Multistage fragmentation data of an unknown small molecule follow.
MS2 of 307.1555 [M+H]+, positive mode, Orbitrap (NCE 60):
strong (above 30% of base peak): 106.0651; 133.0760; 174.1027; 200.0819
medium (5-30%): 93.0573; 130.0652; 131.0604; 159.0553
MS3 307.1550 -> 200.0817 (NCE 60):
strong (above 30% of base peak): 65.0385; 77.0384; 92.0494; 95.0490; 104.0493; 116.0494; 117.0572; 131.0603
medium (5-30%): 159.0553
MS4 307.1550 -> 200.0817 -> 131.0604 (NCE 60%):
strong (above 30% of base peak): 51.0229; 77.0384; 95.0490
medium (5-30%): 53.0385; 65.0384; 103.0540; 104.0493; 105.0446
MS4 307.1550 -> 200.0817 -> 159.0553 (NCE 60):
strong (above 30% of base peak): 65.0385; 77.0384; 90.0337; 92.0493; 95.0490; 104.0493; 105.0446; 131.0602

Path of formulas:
C18H19N4O+ -(C7H9N)-> C11H10N3O+ -(C3H3NO)-> C8H7N2+
C18H19N4O+ -(C7H9N)-> C11H10N3O+ -(C2H3N)-> C9H7N2O+
1. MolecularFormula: C18H18N4O
2. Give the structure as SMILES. Cc1ccc(NC(=O)Nc2cc(C)nn2-c2ccccc2)cc1
